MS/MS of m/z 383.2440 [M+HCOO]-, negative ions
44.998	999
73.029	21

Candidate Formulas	C20H34O4 (+0.3 ppm), C13H34N6O2S (-1.8 ppm), C11H28F2N10 (-2.5 ppm), C14H35N4O3P (+3.3 ppm), C21H30N4 (-3.7 ppm); 10 CHNOPSFCl formulas within 5 ppm
Formula	C20H34O4
Groups	ketone, alcohol
Smiles	CC1=CC(=O)C2C(C)(C)CCCC2(C)C1CCC(C)(O)C(O)CO
Instrument	Orbitrap ID-X
Collision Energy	60% (normalized)
